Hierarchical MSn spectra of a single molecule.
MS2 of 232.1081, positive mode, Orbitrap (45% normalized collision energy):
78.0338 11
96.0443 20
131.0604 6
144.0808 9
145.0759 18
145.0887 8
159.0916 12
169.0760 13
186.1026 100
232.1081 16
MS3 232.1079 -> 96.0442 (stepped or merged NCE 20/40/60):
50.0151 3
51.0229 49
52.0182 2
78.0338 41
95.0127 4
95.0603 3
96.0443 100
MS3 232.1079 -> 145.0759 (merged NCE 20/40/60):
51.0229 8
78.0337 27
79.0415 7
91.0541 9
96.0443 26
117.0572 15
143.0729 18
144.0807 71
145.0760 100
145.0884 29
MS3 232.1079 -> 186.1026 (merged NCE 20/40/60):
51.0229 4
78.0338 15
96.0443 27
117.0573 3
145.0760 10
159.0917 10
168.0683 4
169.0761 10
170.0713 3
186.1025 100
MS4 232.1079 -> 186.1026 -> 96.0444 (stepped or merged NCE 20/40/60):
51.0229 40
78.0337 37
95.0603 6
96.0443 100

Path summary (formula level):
C12H14N3O2+ -(CH2O2)-> C11H12N3+
Anyone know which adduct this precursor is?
[M+H]+
Which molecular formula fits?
C12H13N3O2
Which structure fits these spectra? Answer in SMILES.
Cc1nn(-c2ccccn2)c(C)c1CC(=O)O
